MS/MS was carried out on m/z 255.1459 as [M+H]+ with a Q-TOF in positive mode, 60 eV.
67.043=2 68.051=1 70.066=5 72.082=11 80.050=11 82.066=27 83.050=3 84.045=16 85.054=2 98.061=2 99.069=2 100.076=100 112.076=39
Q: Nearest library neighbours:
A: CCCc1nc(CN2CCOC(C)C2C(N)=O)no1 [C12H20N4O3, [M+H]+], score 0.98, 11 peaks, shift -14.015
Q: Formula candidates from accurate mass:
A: C8H19FN4O4 (-1.6 ppm), C11H18N4O3 (+2.9 ppm), C9H20F2N4S (+3.7 ppm), C11H18F4N2 (-7.8 ppm), C11H21ClF2N2 (+9.8 ppm); 10 CHNOPSFCl formulas within 10 ppm
Q: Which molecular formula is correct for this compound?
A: C11H18N4O3
Q: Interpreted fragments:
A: 112.076 C6H10NO+; 100.076 C5H10NO+; 82.066 C5H8N+
Q: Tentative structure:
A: CCc1nc(CN2CCOC(C)C2C(N)=O)no1
Q: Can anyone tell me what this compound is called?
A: (2R,3S)-4-[(5-ethyl-1,2,4-oxadiazol-3-yl)methyl]-2-methylmorpholine-3-carboxamide
